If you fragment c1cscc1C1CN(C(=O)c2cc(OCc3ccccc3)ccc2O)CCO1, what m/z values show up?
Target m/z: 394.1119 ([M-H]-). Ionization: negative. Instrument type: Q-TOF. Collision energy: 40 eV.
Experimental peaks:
79.020:2[C5H3O-] 107.014:4[C6H3O2-] 108.023:3[C6H4O2-] 135.009:2[C7H3O3-] 147.032:2[C8H5NO2-] 152.011:3 177.042:12[C9H7NO3-] 178.049:6[C9H8NO3-] 190.051:6[C10H8NO3-] 272.039:4[C14H10NO3S-] 273.045:3[C14H11NO3S-] 286.054:6[C15H12NO3S-] 302.051:43[C15H12NO4S-] 303.059:100 304.071:3
